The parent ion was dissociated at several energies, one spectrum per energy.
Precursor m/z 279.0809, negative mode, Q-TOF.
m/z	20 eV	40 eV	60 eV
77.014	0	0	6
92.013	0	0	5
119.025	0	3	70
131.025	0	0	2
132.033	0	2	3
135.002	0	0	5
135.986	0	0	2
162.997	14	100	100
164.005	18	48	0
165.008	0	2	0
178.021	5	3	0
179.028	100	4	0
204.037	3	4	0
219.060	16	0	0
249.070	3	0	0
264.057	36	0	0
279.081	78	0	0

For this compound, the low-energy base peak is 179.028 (C8H7N2OS-) and the high-energy base peak is 162.997 (C7H3N2OS-).
Question: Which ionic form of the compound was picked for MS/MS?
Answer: [M-H]-
Question: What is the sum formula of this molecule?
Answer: C13H16N2O3S
Question: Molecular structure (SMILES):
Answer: COc1ccc2nc(SCC3COCOC3)[nH]c2c1
